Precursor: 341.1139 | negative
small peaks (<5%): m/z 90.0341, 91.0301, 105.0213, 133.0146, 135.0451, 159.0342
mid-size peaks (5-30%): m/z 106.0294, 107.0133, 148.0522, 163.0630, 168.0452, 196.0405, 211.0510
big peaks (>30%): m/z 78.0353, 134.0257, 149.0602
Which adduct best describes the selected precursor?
[M-H]-
Possible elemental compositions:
C10H22N4O7S (+0.7 ppm), C18H18N2O5 (-1.2 ppm), C18H27ClS2 (-9.0 ppm); 79 CHNOPSFCl formulas within 10 ppm
Formula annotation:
C18H18N2O5
Putative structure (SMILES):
CCC(NC(=O)c1cccc(C(=O)O)n1)c1ccc2c(c1)OCCO2
Instrument:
Bruker timsTOF Pro 2
CE:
60 eV
CCS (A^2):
195.4
